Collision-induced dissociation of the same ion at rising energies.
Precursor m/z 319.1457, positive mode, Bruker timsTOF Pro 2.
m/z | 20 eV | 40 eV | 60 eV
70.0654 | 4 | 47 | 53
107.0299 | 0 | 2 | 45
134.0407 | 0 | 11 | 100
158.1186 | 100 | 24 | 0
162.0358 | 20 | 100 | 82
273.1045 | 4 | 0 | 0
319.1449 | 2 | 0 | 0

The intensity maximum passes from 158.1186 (C8H16NO2+) at low energy to 134.0407 (C8H5FN+) at high energy.
Question: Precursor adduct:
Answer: [M+H]+
Question: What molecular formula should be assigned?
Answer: C17H19FN2O3
Question: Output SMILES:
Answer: CCOC(=O)CC1CCCN1C(=O)c1c[nH]c2cc(F)ccc12
